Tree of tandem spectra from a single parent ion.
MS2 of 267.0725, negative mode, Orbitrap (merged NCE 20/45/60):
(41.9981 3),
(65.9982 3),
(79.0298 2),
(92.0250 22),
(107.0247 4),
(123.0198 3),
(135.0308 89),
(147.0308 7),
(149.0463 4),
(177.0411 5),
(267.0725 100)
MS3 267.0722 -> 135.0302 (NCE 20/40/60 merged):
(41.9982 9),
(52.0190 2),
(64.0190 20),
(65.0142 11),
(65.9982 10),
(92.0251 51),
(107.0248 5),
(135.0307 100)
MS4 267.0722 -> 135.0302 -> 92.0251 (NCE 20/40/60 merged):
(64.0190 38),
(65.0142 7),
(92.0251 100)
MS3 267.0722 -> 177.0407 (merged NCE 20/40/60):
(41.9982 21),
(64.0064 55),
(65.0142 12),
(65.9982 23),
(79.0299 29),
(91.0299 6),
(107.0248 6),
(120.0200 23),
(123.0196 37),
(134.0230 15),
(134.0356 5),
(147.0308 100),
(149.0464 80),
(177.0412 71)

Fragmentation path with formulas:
C10H11N4O5- -(C3H6O3)-> C7H5N4O2-
{"adduct": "[M-H]-", "formula": "C10H12N4O5", "class": "Pyrazolo3,4-dpyrimidine glycosides", "smiles": "OCC1OC(n2ncc3c(O)ncnc32)C(O)C1O"}
